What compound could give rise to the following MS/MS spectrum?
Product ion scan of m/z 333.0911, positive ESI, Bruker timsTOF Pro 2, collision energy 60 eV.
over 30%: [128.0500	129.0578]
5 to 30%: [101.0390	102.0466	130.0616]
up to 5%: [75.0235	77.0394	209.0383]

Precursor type [M+H]+; M(neutral) = 333.0911 - 1.0073 = 332.0838 Da.
Within 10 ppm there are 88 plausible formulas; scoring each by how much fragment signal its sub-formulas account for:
C9H16N8O2S2 +0.2 ppm, 100%
C14H10F2N6O2 +1.5 ppm, 100%
C16H16N2O4S +2.2 ppm, 100%
Fragment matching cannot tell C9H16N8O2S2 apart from C16H16N2O4S; the correct formula is C16H16N2O4S (+2.2 ppm, RDBE 10).
Working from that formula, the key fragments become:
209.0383 C9H9N2O2S+, loss of C7H8O2
129.0578 C9H7N+, loss of C7H10NO4S
128.0500 C9H6N+, loss of C7H11NO4S
77.0394 C6H5+, loss of C10H12N2O4S; phenyl
ID: O=C(O)C1CC2CCC1N2S(=O)(=O)c1cnc2ccccc2c1  FORMULA: C16H16N2O4S
